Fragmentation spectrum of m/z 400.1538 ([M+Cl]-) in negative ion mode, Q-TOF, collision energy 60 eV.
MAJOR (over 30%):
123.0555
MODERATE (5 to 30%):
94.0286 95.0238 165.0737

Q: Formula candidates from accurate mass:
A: C20H23N5O2 (-2.1 ppm), C17H26F3NO4 (+8.2 ppm), C12H28ClN9S (-9.0 ppm); 40 CHNOPSFCl formulas within 10 ppm
Q: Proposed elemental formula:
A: C20H23N5O2
Q: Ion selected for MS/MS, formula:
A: C20H23ClN5O2-
Q: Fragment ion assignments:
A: 123.0555 C6H7N2O-, 94.0286 C5H4NO-
Q: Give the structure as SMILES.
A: CC(=O)NCc1cc(OC2CCN(Cc3cccc4cn[nH]c34)C2)ccn1
Q: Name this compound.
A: N-{[4-({1-[(1H-indazol-7-yl)methyl]pyrrolidin-3-yl}oxy)pyridin-2-yl]methyl}acetamide
